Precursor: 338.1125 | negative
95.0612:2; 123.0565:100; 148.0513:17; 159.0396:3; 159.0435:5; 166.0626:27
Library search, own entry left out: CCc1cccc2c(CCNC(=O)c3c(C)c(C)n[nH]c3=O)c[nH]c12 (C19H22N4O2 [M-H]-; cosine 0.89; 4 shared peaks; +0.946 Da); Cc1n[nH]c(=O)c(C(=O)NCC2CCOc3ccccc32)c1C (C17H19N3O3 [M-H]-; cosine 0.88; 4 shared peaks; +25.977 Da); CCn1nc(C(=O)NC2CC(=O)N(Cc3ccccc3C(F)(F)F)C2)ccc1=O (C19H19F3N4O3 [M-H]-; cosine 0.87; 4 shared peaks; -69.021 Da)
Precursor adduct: [M-H]-
Give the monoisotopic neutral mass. 339.1195
Possible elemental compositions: C8H18ClF4N7O (+0.1 ppm), C16H16F3N3O2 (+0.9 ppm), C13H26ClN3OS2 (-2.4 ppm), C14H15F6N3 (+8.1 ppm), C12H12F3N9 (+8.8 ppm); 65 CHNOPSFCl formulas within 10 ppm
Candidate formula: C16H16F3N3O2
In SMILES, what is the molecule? Cc1n[nH]c(=O)c(C(=O)NCCc2ccc(C(F)(F)F)cc2)c1C
Which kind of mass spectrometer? Bruker timsTOF Pro 2
Collision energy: 40 eV
CCS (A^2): 180.3
